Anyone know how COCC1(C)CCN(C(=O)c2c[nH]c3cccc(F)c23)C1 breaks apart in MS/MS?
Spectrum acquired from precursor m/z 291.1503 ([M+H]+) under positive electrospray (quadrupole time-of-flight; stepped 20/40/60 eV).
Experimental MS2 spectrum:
strong (>30%): 130.1233 [C7H16NO+] 134.0408 [C8H5FN+] 162.0359 [C9H5FNO+]
medium (5-30%): 98.0969 [C6H12N+] 107.0296 291.1512 [C16H20FN2O2+]
Collision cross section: 163.9
